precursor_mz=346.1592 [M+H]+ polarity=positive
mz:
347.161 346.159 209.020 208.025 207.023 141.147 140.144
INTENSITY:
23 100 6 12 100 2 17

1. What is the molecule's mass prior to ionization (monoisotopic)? 345.1511
2. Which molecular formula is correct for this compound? C18H23N3O2S
3. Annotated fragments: 140.144 C9H18N+
4. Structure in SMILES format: c1cc(-c2nnc(CCC(=O)N3CCCC4CCCCC43)o2)cs1
5. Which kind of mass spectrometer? Bruker timsTOF Pro 2
6. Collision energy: 20 eV
7. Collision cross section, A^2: 187.5
